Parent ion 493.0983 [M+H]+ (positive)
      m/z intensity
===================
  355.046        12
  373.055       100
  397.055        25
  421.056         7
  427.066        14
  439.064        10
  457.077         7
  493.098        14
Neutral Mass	492.0904
Formula	C22H20O13
Fragments	427.066 C21H15O10+; 397.055 C20H13O9+; 373.055 C18H13O9+
Groups	carboxylic acid, ketone, phenol, alcohol, benzene ring
Smiles	Cc1c(C(=O)O)c(O)cc2c1C(=O)c1c(O)c(C3OC(CO)C(O)C(O)C3O)c(O)c(O)c1C2=O
Name	Carminic acid
Instrument	Orbitrap ID-X
Collision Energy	NCE 15%
